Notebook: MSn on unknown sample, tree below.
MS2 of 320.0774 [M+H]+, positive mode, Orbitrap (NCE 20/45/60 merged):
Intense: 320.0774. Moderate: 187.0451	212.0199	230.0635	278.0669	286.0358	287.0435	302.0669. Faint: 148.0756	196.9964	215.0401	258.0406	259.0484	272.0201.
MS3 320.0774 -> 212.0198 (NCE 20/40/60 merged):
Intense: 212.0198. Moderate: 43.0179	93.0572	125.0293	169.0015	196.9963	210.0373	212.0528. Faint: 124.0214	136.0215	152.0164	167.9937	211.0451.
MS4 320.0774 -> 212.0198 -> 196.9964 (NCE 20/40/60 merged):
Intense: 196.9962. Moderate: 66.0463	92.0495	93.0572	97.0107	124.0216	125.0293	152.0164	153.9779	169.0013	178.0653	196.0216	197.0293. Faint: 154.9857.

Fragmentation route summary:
C16H18NO2S2+ -(C7H8O)-> C9H10NOS2+ -(CH3)-> C8H7NOS2+
Formula: C16H17NO2S2
Smiles: COc1ccc(-n2c(C)cc(SC)c(C(C)=O)c2=S)cc1
Name: 1-[1-(4-methoxyphenyl)-6-methyl-4-(methylsulfanyl)-2-thioxo-1,2-dihydro-3-pyridinyl]ethanone
